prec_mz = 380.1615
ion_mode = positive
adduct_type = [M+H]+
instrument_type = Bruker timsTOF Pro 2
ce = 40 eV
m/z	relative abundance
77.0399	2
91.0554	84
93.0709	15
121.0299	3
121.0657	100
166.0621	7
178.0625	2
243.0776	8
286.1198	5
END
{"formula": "C21H21N3O4", "smiles": "c1ccccc1OCCn1nc(C(=O)NCc2ccccc2OC)ccc1=O"}
